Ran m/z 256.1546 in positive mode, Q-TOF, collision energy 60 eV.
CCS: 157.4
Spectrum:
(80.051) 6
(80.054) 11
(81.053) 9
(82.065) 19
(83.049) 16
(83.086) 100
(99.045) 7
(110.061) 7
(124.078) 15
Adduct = [M+H]+
Formula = C13H21NO4
Smiles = CC1(C(=O)N2CCC(O)(C(=O)O)CC2)CCCC1
